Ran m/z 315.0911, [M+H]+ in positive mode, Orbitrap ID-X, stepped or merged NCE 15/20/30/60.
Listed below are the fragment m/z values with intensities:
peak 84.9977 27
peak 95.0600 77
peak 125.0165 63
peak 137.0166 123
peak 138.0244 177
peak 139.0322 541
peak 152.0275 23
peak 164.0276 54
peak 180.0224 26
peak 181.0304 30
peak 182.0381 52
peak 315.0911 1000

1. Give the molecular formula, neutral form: C15H14N4O2S
2. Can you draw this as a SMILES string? COc1cccc(C=NNC(=O)c2c(C)nc3sccn23)c1
